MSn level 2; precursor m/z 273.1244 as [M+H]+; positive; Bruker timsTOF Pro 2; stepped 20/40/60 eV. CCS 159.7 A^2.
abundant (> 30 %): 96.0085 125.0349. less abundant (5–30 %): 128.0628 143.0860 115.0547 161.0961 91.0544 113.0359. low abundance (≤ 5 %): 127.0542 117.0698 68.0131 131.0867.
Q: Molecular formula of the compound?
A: C15H16N2O3
Q: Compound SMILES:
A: O=C(NCC1CCOC1c1ccccc1)c1cocn1
